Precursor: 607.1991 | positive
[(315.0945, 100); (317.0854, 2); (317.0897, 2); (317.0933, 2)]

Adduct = [2M+Na]+
Formula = C15H17FN2OS
Instrument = Bruker timsTOF Pro 2
Collision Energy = 20 eV
Ccs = 234.0
